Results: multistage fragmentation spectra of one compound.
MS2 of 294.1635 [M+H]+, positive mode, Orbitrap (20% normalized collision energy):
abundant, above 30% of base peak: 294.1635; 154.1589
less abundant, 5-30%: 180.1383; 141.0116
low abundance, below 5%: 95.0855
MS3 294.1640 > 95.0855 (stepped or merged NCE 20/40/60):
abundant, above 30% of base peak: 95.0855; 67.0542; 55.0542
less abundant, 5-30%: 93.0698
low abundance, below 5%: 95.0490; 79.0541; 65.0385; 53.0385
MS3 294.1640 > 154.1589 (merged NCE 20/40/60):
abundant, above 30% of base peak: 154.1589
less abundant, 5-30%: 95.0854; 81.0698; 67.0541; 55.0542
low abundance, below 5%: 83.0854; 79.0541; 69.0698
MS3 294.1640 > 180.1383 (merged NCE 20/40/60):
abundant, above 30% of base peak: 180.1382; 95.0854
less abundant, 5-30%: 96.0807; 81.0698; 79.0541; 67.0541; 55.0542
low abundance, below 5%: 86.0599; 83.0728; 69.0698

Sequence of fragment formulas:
C15H24N3OS+ -(C8H13N3OS)-> C7H11+
C15H24N3OS+ -(C5H4N2OS)-> C10H20N+
C15H24N3OS+ -(C4H6N2S)-> C11H18NO+
1. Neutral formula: C15H23N3OS
2. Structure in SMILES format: Cc1csc(NC(=O)N2CCCC3(CCCCC3)C2)n1
